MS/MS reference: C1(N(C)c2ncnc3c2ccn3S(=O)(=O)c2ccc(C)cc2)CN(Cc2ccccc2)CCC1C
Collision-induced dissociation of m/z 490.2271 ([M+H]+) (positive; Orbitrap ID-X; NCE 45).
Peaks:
**large (>30%)** 173.0822 [C9H9N4+]	188.1434 [C13H18N+]	91.0542 [C7H7+]
**medium (5-30%)** 490.2258 [C27H32N5O2S+]	174.0901 [C9H10N4+]	201.1134 [C11H13N4+]	215.1294 [C12H15N4+]	244.1557 [C13H18N5+]
